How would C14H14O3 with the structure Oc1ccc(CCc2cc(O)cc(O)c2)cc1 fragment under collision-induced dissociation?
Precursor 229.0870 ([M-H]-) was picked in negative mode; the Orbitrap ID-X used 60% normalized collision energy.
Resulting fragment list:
Ion m/z | Abundance | ion
41.0028 | 0.09 | 
81.0339 | 1.00 | 
122.0366 | 0.08 | C7H6O2-
123.0443 | 0.24 | 
